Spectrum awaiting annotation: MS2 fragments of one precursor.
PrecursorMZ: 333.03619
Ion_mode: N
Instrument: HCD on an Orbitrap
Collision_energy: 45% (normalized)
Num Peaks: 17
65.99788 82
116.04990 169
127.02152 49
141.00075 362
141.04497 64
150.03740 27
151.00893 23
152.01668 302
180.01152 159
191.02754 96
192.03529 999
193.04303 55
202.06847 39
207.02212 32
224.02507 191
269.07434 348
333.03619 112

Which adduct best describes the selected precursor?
[M-H]-
Annotate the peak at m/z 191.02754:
C9H7N2OS-
Assign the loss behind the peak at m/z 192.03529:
C6H5O2S
Molecular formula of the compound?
C15H14N2O3S2
Unsaturation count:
10
Present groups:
benzene ring, thiophene, pyrimidine
What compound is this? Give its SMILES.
Cc1sc2nc(CS(=O)(=O)c3ccccc3)[nH]c(=O)c2c1C
